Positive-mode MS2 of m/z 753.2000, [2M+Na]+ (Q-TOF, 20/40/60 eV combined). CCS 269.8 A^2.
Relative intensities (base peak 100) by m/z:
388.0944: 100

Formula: C16H19N3O5S
Precursor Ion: C32H38N6NaO10S2+
